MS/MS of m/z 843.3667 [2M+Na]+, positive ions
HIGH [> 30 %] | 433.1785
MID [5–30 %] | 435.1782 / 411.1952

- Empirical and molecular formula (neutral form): C20H30N2O5S
- What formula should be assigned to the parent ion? C40H60N4NaO10S2+
- Instrument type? Bruker timsTOF Pro 2
- Energy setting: 40 eV
- CCS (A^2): 284.2
